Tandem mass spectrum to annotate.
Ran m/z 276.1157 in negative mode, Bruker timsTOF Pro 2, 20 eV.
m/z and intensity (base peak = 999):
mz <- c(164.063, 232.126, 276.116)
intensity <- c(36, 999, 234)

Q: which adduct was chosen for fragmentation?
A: [M-H]-
Q: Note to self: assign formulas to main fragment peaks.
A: 232.126 C13H15FN3-; 164.063 C8H7FN3-
Q: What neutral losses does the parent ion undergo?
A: CO2 (carbon dioxide) to 232.126
Q: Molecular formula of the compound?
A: C14H16FN3O2
Q: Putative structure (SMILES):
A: Cn1c(N2CCCC(C(=O)O)C2)nc2c(F)cccc21
Q: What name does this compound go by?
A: 1-(4-fluoro-1-methyl-1H-1,3-benzodiazol-2-yl)piperidine-3-carboxylic acid
